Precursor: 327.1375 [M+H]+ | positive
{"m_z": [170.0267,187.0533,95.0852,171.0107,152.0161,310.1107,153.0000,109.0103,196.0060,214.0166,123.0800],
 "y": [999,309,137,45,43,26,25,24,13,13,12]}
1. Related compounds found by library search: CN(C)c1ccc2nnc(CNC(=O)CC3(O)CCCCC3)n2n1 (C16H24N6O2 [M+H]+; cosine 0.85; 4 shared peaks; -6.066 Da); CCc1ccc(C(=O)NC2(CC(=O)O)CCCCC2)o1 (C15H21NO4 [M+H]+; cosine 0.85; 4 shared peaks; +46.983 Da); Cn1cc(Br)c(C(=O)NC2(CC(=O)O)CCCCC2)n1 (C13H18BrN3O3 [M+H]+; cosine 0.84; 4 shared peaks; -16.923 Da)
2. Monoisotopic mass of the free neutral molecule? 326.1300
3. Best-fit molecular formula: C15H22N2O4S
4. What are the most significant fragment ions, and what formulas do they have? 187.0533 C7H11N2O2S+, 170.0267 C7H8NO2S+, 152.0161 C7H6NOS+, 95.0852 C7H11+
5. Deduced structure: NS(=O)(=O)c1ccccc1CNC(=O)C(O)C1CCCCC1
6. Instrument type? Orbitrap ID-X
7. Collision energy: NCE 30
